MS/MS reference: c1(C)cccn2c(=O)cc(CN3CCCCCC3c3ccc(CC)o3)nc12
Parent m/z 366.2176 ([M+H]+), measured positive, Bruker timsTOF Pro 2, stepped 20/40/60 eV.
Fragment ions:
strong (>30%): 145.077 [C9H9N2+] 173.072 [C10H9N2O+] 366.218 [C22H28N3O2+]
medium (5-30%): 92.051 [C6H6N+] 119.061 [C7H7N2+] 177.128 [C12H17O+] 190.098 [C10H12N3O+]
weak (<5%): 147.090 160.089 [C9H10N3+] 171.080 [C12H11O+] 256.146 [C15H18N3O+]
Ion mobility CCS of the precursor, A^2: 185.5
